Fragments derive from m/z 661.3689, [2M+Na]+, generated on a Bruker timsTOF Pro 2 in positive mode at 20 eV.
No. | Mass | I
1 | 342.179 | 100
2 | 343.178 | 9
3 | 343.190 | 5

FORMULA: C17H25N3O3
FRAGMENTS: 342.179 C17H25N3NaO3+
RDBE: 7
